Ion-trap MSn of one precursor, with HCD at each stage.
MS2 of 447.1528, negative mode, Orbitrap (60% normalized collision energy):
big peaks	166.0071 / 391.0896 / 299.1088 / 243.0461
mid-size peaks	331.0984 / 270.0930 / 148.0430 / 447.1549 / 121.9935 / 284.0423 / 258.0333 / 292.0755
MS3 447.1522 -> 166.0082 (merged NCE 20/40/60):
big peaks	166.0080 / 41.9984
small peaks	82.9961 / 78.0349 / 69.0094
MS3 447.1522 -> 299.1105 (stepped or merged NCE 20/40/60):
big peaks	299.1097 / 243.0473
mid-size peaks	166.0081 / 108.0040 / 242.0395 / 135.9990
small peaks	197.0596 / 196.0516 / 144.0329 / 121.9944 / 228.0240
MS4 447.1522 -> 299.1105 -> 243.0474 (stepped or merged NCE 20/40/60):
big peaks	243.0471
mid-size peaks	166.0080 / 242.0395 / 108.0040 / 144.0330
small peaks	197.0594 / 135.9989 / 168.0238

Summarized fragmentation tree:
C21H27N4O3S2- -(C15H23NO2S)-> C6H4N3OS-
1. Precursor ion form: [M-H]-
2. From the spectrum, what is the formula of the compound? C21H28N4O3S2
3. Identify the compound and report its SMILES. CC(C)(C)n1nc2c(c1NC(=O)c1ccc(S(=O)(=O)N3CCCCC3)cc1)CSC2
